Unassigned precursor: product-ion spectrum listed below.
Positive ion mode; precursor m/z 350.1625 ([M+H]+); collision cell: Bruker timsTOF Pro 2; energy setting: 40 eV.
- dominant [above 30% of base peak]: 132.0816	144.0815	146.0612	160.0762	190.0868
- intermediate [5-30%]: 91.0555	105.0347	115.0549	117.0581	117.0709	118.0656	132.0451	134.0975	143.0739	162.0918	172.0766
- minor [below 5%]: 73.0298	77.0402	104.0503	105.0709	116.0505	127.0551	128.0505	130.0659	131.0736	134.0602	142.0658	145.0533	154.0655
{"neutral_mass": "349.1539", "precursor_ion": "C19H20N5O2+", "fragments": "190.0868 C11H12NO2+; 160.0762 C10H10NO+; 146.0612 C9H8NO+; 144.0815 C10H10N+; 132.0816 C9H10N+", "diagnostic_ions": "105.0347 = benzoyl", "formula": "C19H19N5O2", "rdbe": "13", "groups": "amide, aniline nitrogen, benzene ring, morpholine", "smiles": "O=C(Nc1ccc(-c2nnc[nH]2)cc1)c1ccccc1N1CCOCC1", "name": "2-(morpholin-4-yl)-N-[4-(4H-1,2,4-triazol-3-yl)phenyl]benzamide"}
